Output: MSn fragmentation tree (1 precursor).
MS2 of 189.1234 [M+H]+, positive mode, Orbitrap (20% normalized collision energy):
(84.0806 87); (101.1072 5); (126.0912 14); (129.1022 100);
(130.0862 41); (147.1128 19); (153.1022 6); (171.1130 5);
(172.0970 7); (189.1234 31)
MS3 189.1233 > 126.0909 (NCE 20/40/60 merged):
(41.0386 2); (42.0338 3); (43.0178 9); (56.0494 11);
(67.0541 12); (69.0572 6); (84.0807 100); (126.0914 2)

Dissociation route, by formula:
C8H17N2O3+ -(CH5NO2)-> C7H12NO+
Q: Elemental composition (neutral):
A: C8H16N2O3
Q: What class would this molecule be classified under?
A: Carboxylic acids and derivatives
Q: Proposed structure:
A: CC(=O)NC(CCCCN)C(=O)O
